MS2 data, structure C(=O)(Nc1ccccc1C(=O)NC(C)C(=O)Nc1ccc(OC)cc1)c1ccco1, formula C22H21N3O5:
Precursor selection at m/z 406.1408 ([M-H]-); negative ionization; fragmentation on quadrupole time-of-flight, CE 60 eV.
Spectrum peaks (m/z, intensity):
peak_mz = [78.035, 92.050, 106.030, 107.038, 134.025, 144.045, 161.036, 171.056, 178.075, 183.057, 201.043, 211.052];
abundance = [7.6, 6.1, 9.1, 51.9, 100.0, 12.7, 10.6, 6.1, 6.7, 15.6, 12.1, 15.2];
assignment = ["C5H4N-", "C6H6N-", "C6H4NO-", "C6H5NO-", "C7H4NO2-", "C9H6NO-", "C8H5N2O2-", "C10H7N2O-", "C9H10N2O2-", "C11H7N2O-", "C11H7NO3-", "C12H7N2O2-"]
Collision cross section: 197.4
